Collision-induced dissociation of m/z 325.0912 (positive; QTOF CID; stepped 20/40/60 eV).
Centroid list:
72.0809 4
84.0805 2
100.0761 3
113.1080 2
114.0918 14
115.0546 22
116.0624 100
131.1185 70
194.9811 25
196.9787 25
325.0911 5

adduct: [M+H]+
neutral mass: 324.0837
precursor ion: C15H22BrN2O+
fragments: 194.9811 C9H8Br+; 131.1185 C6H15N2O+; 116.0624 C9H8+
formula: C15H21BrN2O
smiles: CNC(=O)C(C)(C)CNC1CCc2c(Br)cccc21
name: 3-[(4-bromo-2,3-dihydro-1H-inden-1-yl)amino]-N,2,2-trimethylpropanamide
